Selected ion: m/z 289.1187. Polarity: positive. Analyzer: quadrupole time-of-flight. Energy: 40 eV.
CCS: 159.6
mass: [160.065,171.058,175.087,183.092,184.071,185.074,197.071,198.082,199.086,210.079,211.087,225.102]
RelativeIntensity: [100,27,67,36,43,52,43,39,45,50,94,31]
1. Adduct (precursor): [M+H]+
2. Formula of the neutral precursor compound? C15H16N2O4
3. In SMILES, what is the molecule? COc1ccccc1-n1nccc1C1OCCC1C(=O)O
